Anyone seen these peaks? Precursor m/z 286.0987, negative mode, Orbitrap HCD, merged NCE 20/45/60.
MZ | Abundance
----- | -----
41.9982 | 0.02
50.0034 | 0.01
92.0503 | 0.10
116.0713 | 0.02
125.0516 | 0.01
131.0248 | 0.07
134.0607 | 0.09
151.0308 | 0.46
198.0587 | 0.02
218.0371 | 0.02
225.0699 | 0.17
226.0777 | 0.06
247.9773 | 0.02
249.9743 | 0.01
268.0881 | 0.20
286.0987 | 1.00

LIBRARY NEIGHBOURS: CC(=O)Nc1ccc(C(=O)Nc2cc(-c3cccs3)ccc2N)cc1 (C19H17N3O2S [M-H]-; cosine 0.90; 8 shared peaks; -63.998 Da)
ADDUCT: [M-H]-
FORMULA: C15H14FN3O2
SMILES: C(C)(=O)Nc1ccc(C(=O)Nc2ccc(F)cc2N)cc1
